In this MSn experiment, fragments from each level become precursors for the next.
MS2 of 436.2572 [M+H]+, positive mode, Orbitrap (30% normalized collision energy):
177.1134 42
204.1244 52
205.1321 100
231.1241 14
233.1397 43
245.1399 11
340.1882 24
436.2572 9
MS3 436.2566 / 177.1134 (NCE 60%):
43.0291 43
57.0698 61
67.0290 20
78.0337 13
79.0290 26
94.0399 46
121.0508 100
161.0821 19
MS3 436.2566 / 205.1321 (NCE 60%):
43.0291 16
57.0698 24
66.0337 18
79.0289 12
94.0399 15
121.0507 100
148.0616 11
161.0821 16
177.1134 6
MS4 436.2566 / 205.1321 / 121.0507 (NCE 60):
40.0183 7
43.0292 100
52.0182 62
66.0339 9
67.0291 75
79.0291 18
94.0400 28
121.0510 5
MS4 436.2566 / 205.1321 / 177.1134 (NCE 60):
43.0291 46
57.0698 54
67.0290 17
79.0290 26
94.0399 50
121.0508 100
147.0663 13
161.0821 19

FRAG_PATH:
C22H30N9O+, minus C13H17N5O gives C9H13N4+
C22H30N9O+, minus C12H15N4O gives C10H15N5+, minus C5H10N gives C5H5N4+
C22H30N9O+, minus C12H15N4O gives C10H15N5+, minus CH2N gives C9H13N4+
FORMULA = C22H29N9O
SMILES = c1(C(C)(C)C)nnc2ccc(N3CC(N(C)C(=O)c4ccc(N5CCCC5)nn4)C3)nn12
